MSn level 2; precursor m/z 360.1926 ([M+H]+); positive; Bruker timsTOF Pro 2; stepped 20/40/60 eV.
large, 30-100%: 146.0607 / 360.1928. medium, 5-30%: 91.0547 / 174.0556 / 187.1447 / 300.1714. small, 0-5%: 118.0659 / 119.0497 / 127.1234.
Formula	C19H25N3O4
Smiles	COC(=O)C(C)(C)N1CCN(C(=O)CN2Cc3ccccc3C2=O)CC1
Name	methyl 2-methyl-2-{4-[2-(1-oxo-2,3-dihydro-1H-isoindol-2-yl)acetyl]piperazin-1-yl}propanoate
